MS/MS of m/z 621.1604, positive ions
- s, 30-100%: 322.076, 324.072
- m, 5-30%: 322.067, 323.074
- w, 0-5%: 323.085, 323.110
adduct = [2M+Na]+
neutral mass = 299.0859
formula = C13H18ClN3OS
precursor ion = C26H36Cl2N6NaO2S2+
rdbe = 6
instrument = Bruker timsTOF Pro 2
collision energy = 40 eV
ccs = 257.4
